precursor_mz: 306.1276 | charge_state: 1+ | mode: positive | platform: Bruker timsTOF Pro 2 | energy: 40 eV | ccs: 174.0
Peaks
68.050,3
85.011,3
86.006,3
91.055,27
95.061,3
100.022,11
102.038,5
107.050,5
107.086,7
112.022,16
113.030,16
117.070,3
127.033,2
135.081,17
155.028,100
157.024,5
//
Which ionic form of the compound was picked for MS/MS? [M+H]+
neutral_monoisotopic_mass: 305.1198
Q: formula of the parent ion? C15H20N3O2S+
Peak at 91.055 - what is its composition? C7H7+
What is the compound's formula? C15H19N3O2S
Q: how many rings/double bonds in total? 8
Report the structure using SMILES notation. N(Cc1ccccc1OCC)C(=O)NCc1scnc1C
